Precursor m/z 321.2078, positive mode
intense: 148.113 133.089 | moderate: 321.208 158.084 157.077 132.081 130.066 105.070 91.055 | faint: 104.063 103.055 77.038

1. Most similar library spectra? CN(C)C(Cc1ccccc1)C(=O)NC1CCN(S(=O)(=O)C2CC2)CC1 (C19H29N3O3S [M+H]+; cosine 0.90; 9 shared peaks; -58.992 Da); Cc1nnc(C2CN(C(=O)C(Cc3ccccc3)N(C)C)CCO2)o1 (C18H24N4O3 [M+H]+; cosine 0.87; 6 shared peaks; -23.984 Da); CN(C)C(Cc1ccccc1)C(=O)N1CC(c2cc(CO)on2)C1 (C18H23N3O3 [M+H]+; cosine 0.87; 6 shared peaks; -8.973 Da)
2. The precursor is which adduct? [M+H]+
3. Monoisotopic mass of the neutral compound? 320.2001
4. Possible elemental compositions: C20H24N4 (+1.3 ppm), C12H25F5N4 (+1.8 ppm), C16H29FO5 (+1.9 ppm), C14H29ClN4O2 (+8.2 ppm), C17H28N4S (-9.2 ppm); 18 CHNOPSFCl formulas within 10 ppm
5. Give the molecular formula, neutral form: C20H24N4
6. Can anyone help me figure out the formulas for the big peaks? 148.113 C10H14N+, 133.089 C9H11N+, 132.081 C9H10N+, 105.070 C8H9+, 91.055 C7H7+
7. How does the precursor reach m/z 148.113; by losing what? C10H11N3
8. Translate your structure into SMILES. N(C)(C)CC(NCc1ccc(-n2ccnc2)cc1)c1ccccc1
9. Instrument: Bruker timsTOF Pro 2
10. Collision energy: 20/40/60 eV combined
11. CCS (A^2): 185.8
